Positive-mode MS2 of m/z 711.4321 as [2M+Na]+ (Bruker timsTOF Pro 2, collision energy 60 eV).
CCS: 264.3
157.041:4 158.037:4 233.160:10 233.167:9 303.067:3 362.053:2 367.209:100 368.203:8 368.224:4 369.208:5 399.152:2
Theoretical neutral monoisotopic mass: 344.2212. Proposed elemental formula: C19H28N4O2. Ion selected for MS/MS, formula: C38H56N8NaO4+. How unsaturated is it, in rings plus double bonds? 8. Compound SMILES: O=C(NC1CCCCC1)C1CCN(C(=O)NCc2ccccn2)CC1.
